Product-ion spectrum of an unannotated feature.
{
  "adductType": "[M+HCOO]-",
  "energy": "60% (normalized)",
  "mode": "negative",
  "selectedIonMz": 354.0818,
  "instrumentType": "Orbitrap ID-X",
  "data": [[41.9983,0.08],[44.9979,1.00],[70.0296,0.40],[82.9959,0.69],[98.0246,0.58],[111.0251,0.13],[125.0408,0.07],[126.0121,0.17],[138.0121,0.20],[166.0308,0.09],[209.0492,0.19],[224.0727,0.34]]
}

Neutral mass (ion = [M+HCOO]-): 354.0818 - 44.9982 = 309.0836 Da.
Mass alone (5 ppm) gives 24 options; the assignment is C15H16FNO3S, error +0.3 ppm, RDBE 8.
Fragment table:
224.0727 C11H11FNO3-, loss of C5H6O2S
138.0121 C7H3FO2-, loss of C9H14NO3S
98.0246 C4H4NO2-, loss of C12H13FO3S
82.9959 C4H3S-, loss of C12H14FNO5
70.0296 C3H4NO-, loss of C13H13FO4S
Final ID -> s1cccc1C(C)(O)CNC(=O)c1ccc(OC)c(F)c1 | C15H16FNO3S
Remember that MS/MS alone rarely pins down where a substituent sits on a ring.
